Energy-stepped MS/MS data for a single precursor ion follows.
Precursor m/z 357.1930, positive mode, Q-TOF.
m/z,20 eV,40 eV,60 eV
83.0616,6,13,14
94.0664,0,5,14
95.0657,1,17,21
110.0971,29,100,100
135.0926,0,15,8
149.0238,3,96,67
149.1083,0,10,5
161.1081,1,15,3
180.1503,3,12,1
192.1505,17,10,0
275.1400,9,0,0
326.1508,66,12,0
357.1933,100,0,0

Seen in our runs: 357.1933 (C19H25N4O3+) tops the low-energy scan, 110.0971 (C7H12N+) tops the high-energy scan.
1. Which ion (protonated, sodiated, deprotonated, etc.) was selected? [M+H]+
2. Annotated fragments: 326.1508 C18H20N3O3+; 192.1505 C11H18N3+; 180.1503 C10H18N3+; 161.1081 C10H13N2+; 149.0238 C8H5O3+; 135.0926 C8H11N2+; 110.0971 C7H12N+; 94.0664 C6H8N+
3. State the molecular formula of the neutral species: C19H24N4O3
4. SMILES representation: N(CC1CCCN(C)C1c1cncn1C)C(=O)c1cccc2c1OCO2
